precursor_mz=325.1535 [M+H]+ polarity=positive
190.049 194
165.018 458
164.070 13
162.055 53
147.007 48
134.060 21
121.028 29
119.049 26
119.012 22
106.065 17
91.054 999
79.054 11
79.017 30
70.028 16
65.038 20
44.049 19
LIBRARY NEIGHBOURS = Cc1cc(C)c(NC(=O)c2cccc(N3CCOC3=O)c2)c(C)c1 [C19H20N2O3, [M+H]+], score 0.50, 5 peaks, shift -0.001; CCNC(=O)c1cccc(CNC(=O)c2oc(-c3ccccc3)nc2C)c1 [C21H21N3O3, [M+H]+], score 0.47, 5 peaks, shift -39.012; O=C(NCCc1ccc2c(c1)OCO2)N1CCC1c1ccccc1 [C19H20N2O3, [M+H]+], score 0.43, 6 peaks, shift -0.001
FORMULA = C19H20N2O3
PRECURSOR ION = C19H21N2O3+
FRAGMENTS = 190.049 C10H8NO3+, 162.055 C9H8NO2+, 147.007 C8H3O3+, 91.054 C7H7+
SMILES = CC(CNC(=O)c1ccc2c(c1)C(=O)NCCO2)c1ccccc1
INSTRUMENT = Orbitrap ID-X
COLLISION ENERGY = NCE 60
